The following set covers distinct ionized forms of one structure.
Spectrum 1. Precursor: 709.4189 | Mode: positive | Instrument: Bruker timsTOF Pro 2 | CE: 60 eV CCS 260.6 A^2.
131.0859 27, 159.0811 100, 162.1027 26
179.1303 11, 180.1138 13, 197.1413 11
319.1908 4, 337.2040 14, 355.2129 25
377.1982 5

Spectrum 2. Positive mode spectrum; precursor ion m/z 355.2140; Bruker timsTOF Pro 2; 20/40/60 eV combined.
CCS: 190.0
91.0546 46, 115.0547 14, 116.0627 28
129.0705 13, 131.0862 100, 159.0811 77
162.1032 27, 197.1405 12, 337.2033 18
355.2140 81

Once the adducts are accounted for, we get 354.2058 from 709.4189 as [2M+H]+; 354.2067 from 355.2140 as [M+H]+.
- Molecular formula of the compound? C20H26N4O2
- Top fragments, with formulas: from the [2M+H]+ precursor, 355.2129 C20H27N4O2+, 337.2040 C20H25N4O+, 162.1027 C9H12N3+, 159.0811 C11H11O+, 131.0859 C10H11+
- Structure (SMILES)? Cc1ccc(C2CC2)c(C(=O)NCC2CC(c3nncn3C)CC2O)c1
